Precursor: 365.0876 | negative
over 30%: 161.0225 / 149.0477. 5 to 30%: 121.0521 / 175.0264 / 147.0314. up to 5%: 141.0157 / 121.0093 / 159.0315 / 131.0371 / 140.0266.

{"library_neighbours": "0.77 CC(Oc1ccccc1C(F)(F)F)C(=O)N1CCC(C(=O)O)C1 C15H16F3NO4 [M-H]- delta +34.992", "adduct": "[M-H]-", "formula": "C16H13F3N4O3", "smiles": "CC(Oc1ccccc1C(F)(F)F)C(=O)Nc1nnc(-c2ccoc2)[nH]1", "name": "N-[5-(furan-3-yl)-4H-1,2,4-triazol-3-yl]-2-[2-(trifluoromethyl)phenoxy]propanamide", "instrument": "Bruker timsTOF Pro 2", "collision_energy": "60 eV", "ccs": "183.4"}
